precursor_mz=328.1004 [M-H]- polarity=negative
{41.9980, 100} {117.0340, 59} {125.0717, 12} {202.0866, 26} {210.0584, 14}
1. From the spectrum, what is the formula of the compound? C18H19NO3S
2. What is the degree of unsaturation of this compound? 10
3. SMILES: O=C(NCCC(CCO)c1cccs1)c1cc2ccccc2o1
4. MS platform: Orbitrap ID-X
5. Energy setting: NCE 30%
